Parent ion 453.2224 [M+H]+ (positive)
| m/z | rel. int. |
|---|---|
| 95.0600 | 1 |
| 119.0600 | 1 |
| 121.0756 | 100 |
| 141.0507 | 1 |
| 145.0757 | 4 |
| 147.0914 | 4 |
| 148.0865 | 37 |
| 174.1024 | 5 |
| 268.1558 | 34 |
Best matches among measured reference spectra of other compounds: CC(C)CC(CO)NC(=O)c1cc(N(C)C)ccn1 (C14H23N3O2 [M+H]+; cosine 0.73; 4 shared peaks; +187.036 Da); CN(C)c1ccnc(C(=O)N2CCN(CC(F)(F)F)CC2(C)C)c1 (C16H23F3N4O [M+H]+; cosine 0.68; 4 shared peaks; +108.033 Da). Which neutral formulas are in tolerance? C12H29F4N10O2P (+0.6 ppm), C34H28O (+2.5 ppm), C24H26F2N6O (+3.3 ppm), C20H31F3N2O6 (+3.8 ppm); 82 CHNOPSFCl formulas within 5 ppm. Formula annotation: C24H26F2N6O. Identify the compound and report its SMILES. CC(NC(=O)CCc1ccc(F)c(F)c1)c1cncc(N2CCN(c3ccccn3)CC2)n1. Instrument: Orbitrap ID-X. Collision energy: NCE 45%.
